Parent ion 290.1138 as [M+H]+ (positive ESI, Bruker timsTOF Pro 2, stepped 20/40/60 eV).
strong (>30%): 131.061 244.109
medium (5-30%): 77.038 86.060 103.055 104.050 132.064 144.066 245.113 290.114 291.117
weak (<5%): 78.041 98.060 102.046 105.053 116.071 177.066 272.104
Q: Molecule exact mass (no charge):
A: 289.1063
Q: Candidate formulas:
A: C14H15N3O4 (+0.9 ppm), C8H21Cl2N5O2 (-2.4 ppm), C15H11N7 (-3.7 ppm), C10H22F2NO2PS (-4.0 ppm), C7H20FN5O2S2 (+7.9 ppm); 32 CHNOPSFCl formulas within 10 ppm
Q: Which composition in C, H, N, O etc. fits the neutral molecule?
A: C14H15N3O4
Q: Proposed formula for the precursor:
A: C14H16N3O4+
Q: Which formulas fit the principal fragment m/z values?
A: 244.109 C13H14N3O2+; 144.066 C6H10NO3+; 131.061 C8H7N2+; 86.060 C4H8NO+; 77.038 C6H5+
Q: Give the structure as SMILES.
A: O=C(O)C1COCCN1C(=O)Cn1ncc2ccccc21
